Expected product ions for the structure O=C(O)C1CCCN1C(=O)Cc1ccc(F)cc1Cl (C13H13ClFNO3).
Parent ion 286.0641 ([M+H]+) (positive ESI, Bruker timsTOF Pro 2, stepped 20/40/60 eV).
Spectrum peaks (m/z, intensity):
idx	Peak m/z	Rel. Int.
1	70.067	14
2	107.030	8
3	108.037	5
4	116.072	26
5	116.991	3
6	143.007	100
7	240.059	17
8	286.066	12
